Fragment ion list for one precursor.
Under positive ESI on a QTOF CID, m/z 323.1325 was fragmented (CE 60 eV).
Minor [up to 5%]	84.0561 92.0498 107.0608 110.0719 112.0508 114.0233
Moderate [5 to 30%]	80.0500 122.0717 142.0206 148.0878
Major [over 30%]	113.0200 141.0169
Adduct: [M+H]+
Formula: C15H16F2N4O2
Name: 2,3-difluoro-N-{[(2R,5S)-5-(3-methyl-1H-1,2,4-triazol-5-yl)oxolan-2-yl]methyl}benzamide
Smiles: Cc1n[nH]c(C2CCC(CNC(=O)c3cccc(F)c3F)O2)n1
